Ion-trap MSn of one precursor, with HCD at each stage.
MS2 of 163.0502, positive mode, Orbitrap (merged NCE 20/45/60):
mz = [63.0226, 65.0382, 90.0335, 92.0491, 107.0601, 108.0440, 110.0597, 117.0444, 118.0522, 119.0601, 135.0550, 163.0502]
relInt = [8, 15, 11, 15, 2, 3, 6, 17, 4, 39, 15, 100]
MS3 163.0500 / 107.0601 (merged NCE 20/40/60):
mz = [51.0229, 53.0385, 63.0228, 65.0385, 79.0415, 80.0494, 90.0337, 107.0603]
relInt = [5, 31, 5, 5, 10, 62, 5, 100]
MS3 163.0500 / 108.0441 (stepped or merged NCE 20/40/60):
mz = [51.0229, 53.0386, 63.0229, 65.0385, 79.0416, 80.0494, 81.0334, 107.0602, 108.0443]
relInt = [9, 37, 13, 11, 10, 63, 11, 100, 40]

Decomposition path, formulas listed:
C8H7N2O2+, minus C2O2 gives C6H7N2+
C8H7N2O2+, minus C2HNO gives C6H6NO+
{"adduct": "[M+H]+", "formula": "C8H6N2O2", "smiles": "O=C(O)c1cnc2[nH]ccc2c1", "name": "1H-Pyrrolo[2,3-b]pyridine-5-carboxylic acid"}
